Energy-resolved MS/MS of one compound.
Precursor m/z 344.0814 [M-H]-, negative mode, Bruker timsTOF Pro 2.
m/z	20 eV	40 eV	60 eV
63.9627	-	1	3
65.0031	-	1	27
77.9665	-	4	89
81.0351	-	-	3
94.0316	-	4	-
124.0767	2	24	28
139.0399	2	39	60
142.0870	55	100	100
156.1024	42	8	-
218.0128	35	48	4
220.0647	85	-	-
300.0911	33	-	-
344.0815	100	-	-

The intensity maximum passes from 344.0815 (C14H18NO7S-) at low energy to 142.0870 (C7H12NO2-) at high energy.
{"fragments": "300.0911 C13H18NO5S-, 220.0647 C8H14NO4S-, 218.0128 C7H8NO5S-, 142.0870 C7H12NO2-, 139.0399 C7H7O3-, 124.0767 C7H10NO-, 77.9665 NO2S-, 65.0031 C4HO-", "formula": "C14H19NO7S", "smiles": "C1CN(S(=O)(=O)c2cc(C(=O)OC)c(C)o2)CCC1CC(=O)O", "name": "2-(1-{[4-(methoxycarbonyl)-5-methylfuran-2-yl]sulfonyl}piperidin-4-yl)acetic acid"}
